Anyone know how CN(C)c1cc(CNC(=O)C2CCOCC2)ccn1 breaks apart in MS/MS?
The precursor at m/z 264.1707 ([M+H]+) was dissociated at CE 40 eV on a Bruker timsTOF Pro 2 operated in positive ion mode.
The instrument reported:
67.0548 / 12 (C5H7+); 80.0497 / 10 (C5H6N+); 85.0647 / 13 (C5H9O+); 94.0650 / 15 (C6H8N+); 106.0653 / 29 (C7H8N+); 107.0612 / 10 (C6H7N2+); 120.0683 / 26 (C7H8N2+); 121.0759 / 16 (C7H9N2+); 122.0834 / 16 (C7H10N2+); 123.0918 / 33 (C7H11N2+); 135.0920 / 83 (C8H11N2+); 136.0966 / 100; 150.1031 / 31 (C8H12N3+); 151.1113 / 52; 152.1185 / 76 (C8H14N3+); 192.1132 / 19 (C10H14N3O+); 264.1711 / 42 (C14H22N3O2+)
